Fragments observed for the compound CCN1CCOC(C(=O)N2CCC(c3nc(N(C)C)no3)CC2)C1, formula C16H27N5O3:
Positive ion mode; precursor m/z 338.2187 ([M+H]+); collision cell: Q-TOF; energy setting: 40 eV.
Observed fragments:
- over 30%: 114.0922 [C6H12NO+]
- 5 to 30%: 84.0818 [C5H10N+], 86.0974 [C5H12N+], 112.0764 [C6H10NO+], 338.2199 [C16H28N5O3+]
- up to 5%: 140.1080 [C8H14NO+], 226.1674, 253.1558
